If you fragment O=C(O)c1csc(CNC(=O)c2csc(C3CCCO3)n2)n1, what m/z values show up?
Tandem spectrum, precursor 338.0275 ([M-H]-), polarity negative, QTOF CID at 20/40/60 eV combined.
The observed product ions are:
#m/z Relative
180.0233 146
188.9997 59
190.0089 159
221.0400 83
253.0109 41
260.0505 181
294.0376 999
338.0279 48
